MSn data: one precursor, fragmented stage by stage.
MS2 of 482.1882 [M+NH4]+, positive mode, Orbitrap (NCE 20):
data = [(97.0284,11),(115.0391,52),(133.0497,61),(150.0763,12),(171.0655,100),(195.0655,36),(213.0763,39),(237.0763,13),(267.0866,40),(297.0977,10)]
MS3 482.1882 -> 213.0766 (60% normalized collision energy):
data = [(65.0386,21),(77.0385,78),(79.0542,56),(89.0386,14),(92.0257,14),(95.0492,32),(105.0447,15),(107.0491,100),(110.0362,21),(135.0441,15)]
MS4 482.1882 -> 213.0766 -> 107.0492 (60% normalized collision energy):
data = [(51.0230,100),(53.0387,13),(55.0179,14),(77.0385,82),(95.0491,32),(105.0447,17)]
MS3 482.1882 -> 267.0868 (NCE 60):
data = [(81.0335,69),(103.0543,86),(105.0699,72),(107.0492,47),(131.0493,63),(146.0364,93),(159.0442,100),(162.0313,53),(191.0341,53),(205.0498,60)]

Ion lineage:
C19H32NO13+ -(C9H19NO8)-> C10H13O5+ -(C3H6O4)-> C7H7O+
C19H32NO13+ -(C6H17NO7)-> C13H15O6+
FORMULA: C19H28O13
SMILES: COc1cc(OC2OC(COC3OCC(O)(CO)C3O)C(O)C(O)C2O)cc(OC)c1O
